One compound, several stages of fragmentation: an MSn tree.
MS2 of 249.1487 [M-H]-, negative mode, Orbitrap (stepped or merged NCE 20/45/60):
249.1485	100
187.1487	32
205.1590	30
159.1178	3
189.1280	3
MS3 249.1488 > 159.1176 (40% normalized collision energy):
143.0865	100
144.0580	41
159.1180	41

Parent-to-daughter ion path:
C15H21O3- -(C3H6O3)-> C12H15-
formula: C15H22O3
class: Prenol lipids / Sesquiterpenoids
smiles: CC1CCC2C(C(=O)O)=CC3(O)CC(C)(C)CC123
